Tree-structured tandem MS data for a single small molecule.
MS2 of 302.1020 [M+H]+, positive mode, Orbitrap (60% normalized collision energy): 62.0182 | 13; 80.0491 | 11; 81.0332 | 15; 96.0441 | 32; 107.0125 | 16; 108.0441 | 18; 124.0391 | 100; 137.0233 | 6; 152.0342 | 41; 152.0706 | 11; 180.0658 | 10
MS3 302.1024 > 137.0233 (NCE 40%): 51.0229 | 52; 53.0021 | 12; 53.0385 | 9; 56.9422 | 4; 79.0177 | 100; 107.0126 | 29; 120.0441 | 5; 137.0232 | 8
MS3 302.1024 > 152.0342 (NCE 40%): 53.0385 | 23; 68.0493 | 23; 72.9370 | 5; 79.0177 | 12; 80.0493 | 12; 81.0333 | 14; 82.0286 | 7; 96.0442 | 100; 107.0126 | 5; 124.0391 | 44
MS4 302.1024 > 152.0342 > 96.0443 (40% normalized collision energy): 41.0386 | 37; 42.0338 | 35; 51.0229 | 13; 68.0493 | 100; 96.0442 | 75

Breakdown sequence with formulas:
C16H16NO5+ -(C9H11NO2)-> C7H5O3+
C16H16NO5+ -(C9H10O2)-> C7H6NO3+ -(C2O2)-> C5H6NO+
formula: C16H15NO5
smiles: CCOC(=O)c1ccc(Oc2ccc3c(c2)OCO3)c(N)c1
